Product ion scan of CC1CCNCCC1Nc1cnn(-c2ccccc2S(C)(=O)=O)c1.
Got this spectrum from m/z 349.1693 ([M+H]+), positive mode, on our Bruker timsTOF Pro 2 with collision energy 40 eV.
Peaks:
mz	112.1123	83.0854	70.0652	238.0647	159.0793
I(rel)	100	12	6	5	2
label	C7H14N+	C6H11+	C4H8N+	C10H12N3O2S+	-
Ion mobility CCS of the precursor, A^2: 180.0
